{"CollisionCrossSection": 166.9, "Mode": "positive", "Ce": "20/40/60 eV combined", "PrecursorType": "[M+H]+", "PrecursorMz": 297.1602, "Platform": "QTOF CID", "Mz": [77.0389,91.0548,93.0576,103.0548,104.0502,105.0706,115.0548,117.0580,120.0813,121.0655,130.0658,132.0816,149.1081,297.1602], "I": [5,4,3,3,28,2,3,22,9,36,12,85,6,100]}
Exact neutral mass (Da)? 296.1525. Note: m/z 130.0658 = C9H8N+. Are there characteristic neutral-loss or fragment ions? 121.0655 = methoxybenzyl, 91.0548 = benzyl/tropylium, 77.0389 = phenyl. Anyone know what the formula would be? C18H20N2O2. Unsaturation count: 10. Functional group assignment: amide; methoxy; benzene ring; pyridine. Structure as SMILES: COc1ccc(CC(=O)NCC2(c3ccncc3)CC2)cc1.
